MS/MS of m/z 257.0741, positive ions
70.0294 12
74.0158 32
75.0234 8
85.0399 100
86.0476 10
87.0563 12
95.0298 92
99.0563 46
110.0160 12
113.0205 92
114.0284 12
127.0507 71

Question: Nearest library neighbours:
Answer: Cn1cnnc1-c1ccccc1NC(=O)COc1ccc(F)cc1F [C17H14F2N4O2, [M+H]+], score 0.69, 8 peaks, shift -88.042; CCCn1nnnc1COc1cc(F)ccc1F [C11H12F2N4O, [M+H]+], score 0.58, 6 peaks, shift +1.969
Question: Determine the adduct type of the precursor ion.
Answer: [M+H]+
Question: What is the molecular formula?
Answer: C11H10F2N2O3
Question: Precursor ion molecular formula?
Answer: C11H11F2N2O3+
Question: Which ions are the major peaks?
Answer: 127.0507 C5H7N2O2+; 113.0205 C6H3F2+; 99.0563 C4H7N2O+; 85.0399 C3H5N2O+; 70.0294 C3H4NO+
Question: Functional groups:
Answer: amide, imide, urea, benzene ring, aryl fluoride
Question: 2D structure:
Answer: O=C(COc1ccc(F)cc1F)N1CCNC1=O
Question: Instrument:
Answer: Bruker timsTOF Pro 2
Question: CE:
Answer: 60 eV
Question: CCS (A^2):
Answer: 151.5
